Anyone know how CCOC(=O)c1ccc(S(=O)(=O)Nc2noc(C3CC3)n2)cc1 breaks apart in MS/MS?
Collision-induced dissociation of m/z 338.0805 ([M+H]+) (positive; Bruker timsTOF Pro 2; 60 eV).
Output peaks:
High (30-100%)	103.0184 [C7H3O+] 75.0239 [C6H3+]
Mid (5-30%)	168.9962 [C7H5O3S+] 141.0014 [C6H5O2S+] 121.0292 [C7H5O2+] 113.0057 [C5H5OS+] 93.0340 [C6H5O+] 74.0159 [C6H2+] 69.0344 65.0398
Low (0-5%)	151.9937 133.0644 [C9H9O+] 105.0453 105.0346 [C7H5O+] 85.0116 77.0399 [C6H5+]
Collision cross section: 182.8
